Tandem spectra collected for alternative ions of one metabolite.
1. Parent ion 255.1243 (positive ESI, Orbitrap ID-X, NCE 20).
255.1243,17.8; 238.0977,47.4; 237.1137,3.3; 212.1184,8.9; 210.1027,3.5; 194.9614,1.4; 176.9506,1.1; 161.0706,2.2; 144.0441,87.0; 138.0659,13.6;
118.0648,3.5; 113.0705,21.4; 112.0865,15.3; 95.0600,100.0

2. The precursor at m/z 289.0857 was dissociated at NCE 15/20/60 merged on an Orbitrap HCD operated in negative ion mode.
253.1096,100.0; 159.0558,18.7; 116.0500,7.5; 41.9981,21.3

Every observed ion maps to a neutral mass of 254.1170 from 255.1243 as [M+H]+, 254.1163 from 289.0857 as [M+Cl]-.
Top-ranked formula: C14H14N4O
Fragment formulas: from the [M+Cl]- precursor, 253.1096 C14H13N4O-, 159.0558 C9H7N2O-, 116.0500 C8H6N-, 41.9981 CNO-
Molecular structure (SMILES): c1ccc2[nH]c(C(=O)NCc3cc(C)[nH]n3)cc2c1
